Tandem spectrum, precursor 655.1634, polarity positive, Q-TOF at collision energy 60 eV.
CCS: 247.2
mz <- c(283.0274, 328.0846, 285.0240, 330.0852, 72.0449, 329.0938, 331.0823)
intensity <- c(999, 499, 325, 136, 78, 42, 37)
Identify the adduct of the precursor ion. [2M+H]+. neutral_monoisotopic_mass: 327.0775. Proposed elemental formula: C17H14ClN3O2. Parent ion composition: C34H29Cl2N6O4+. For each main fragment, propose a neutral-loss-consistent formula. 328.0846 C17H15ClN3O2+, 283.0274 C15H8ClN2O2+, 72.0449 C3H6NO+. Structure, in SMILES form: CN(C)C(=O)c1cc(NC(=O)c2cccc(C#N)c2)ccc1Cl.
